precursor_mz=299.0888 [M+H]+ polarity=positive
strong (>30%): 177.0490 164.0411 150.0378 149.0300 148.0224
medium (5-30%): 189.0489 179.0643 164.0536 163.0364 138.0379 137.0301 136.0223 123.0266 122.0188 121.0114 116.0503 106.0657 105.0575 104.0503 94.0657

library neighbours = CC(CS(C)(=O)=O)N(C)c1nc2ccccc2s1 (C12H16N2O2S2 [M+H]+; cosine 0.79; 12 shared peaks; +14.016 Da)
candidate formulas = C13H18N2O2S2 (+1.9 ppm), C10H17ClF2N4S (-5.1 ppm), C10H16F2N2O4S (+5.5 ppm), C13H12F6O (+7.7 ppm); 51 CHNOPSFCl formulas within 10 ppm
formula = C13H18N2O2S2
groups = sulfone, benzene ring, thiazole
smiles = Cc1cccc2nc(N(C)C(C)CS(C)(=O)=O)sc12
instrument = Bruker timsTOF Pro 2
collision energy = 60 eV
ccs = 162.2
